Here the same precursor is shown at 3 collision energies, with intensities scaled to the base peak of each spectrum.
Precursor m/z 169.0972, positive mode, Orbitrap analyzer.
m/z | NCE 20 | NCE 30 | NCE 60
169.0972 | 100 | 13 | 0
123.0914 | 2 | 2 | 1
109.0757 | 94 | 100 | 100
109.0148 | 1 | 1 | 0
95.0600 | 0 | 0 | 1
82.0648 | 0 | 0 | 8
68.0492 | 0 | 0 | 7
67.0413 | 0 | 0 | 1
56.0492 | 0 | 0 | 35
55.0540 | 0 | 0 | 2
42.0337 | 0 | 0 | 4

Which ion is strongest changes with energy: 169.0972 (C8H13N2O2+) at the low end, 109.0757 (C6H9N2+) at the high end.
Precursor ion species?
[M+H]+
Fragment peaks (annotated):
109.0757 C6H9N2+
Determine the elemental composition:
C8H12N2O2
In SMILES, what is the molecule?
Cc1c(CCC(=O)O)cnn1C
